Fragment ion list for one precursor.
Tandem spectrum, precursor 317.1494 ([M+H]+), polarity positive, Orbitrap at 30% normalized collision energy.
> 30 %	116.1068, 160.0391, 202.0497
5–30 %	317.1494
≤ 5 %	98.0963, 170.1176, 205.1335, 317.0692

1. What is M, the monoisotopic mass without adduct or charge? 316.1423
2. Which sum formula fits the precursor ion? C17H21N2O4+
3. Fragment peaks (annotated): 202.0497 C11H8NO3+; 160.0391 C9H6NO2+; 116.1068 C6H14NO+; 98.0963 C6H12N+
4. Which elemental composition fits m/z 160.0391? C9H6NO2+
5. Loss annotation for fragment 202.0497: C6H13NO
6. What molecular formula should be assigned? C17H20N2O4
7. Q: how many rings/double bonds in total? 9
8. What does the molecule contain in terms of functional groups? amide, imide, benzene ring, morpholine
9. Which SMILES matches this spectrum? CC1CN(C(=O)CCN2C(=O)c3ccccc3C2=O)CC(C)O1
10. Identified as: 2-[3-(2,6-Dimethyl-morpholin-4-yl)-3-oxo-propyl]-isoindole-1,3-dione
